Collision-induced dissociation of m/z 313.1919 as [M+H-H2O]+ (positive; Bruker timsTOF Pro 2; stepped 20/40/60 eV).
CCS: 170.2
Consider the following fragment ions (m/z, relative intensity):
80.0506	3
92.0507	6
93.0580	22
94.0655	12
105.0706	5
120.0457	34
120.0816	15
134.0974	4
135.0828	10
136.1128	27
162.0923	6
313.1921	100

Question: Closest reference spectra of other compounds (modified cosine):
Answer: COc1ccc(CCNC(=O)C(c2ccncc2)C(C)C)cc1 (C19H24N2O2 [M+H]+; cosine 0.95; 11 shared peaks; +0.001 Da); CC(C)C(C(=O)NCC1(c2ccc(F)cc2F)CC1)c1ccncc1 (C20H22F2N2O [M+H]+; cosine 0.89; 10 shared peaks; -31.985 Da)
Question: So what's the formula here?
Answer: C19H26N2O3
Question: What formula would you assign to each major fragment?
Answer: 136.1128 C9H14N+; 120.0816 C8H10N+; 120.0457 C7H6NO+; 94.0655 C6H8N+; 93.0580 C6H7N+
Question: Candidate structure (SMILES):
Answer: CC(=O)N1CC(O)CC1C(=O)NC1(c2cccc(C)c2)CCCC1
